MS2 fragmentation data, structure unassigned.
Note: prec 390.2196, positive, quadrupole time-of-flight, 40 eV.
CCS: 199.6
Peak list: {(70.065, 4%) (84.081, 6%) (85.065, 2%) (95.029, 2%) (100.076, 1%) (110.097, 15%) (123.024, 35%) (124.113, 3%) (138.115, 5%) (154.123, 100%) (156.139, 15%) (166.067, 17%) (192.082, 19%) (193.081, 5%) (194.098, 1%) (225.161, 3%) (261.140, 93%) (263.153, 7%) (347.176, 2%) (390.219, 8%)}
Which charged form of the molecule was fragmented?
[M+H]+
Provide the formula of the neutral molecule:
C21H28FN3O3
Which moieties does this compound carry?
amide; lactam; tertiary amine; benzene ring; piperazine; aryl fluoride
Connectivity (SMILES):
O=C(c1ccccc1F)N1CCN(C2CCCN(C3CCOCC3)C2=O)CC1
